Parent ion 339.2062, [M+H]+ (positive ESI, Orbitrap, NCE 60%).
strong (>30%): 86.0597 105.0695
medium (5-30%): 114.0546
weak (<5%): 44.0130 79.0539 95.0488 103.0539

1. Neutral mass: 338.1994
2. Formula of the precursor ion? C21H27N2O2+
3. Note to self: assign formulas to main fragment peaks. 114.0546 C5H8NO2+, 105.0695 C8H9+, 86.0597 C4H8NO+, 79.0539 C6H7+
4. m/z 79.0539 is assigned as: C6H7+
5. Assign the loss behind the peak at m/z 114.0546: C16H19N
6. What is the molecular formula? C21H26N2O2
7. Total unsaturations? 10
8. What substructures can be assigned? amide; benzene ring
9. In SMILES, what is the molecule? CC(NC(=O)CCCC(=O)NC(C)c1ccccc1)c1ccccc1
